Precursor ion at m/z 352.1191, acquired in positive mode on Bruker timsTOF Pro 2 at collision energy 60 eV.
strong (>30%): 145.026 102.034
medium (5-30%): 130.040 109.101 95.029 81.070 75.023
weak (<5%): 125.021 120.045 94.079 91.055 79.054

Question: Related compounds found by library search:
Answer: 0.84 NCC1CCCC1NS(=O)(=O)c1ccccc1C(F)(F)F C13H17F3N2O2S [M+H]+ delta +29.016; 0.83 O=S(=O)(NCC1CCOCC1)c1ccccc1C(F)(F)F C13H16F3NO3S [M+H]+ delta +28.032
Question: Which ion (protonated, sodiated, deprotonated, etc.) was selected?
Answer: [M+H]+
Question: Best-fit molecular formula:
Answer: C15H20F3NO3S
Question: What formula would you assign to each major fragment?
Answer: 145.026 C7H4F3+, 109.101 C8H13+, 81.070 C6H9+, 75.023 C6H3+
Question: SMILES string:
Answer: O=S(=O)(NC1CCCCCC1CO)c1ccccc1C(F)(F)F
